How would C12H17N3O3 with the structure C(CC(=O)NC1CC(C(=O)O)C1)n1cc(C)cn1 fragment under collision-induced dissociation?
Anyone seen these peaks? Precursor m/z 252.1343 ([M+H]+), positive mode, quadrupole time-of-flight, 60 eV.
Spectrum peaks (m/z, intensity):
# m/e;Height;annotation
83.061;1.00;C4H7N2+
95.060;0.07;C5H7N2+
70.066;0.06;C4H8N+
71.050;0.05;C4H7O+
98.061;0.04;C5H8NO+
93.058;0.03;C6H7N+
96.045;0.02;C5H6NO+
80.050;0.02;C5H6N+
CCS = 159.9
